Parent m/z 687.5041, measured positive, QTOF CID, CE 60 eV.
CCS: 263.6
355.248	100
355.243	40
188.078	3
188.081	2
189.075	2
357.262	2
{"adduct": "[2M+Na]+", "neutral_mass": "332.2576", "formula": "C19H32N4O", "rdbe": "6", "groups": "urea, pyrazole", "smiles": "CC(Cc1cnn(C)c1)NC(=O)N1CCCC2(CCCCC2)CC1"}
